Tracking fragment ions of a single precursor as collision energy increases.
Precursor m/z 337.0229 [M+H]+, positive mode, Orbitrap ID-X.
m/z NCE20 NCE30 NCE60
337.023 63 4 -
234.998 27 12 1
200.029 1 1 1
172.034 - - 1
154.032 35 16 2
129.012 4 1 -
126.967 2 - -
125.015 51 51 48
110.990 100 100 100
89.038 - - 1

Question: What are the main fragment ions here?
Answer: 154.032 C7H8NOS+, 125.015 C7H6Cl+, 110.990 C5H3OS+
Question: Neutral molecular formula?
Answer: C15H13ClN2OS2
Question: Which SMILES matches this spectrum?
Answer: O=C(c1cccs1)N1CCN=C1SCc1ccccc1Cl
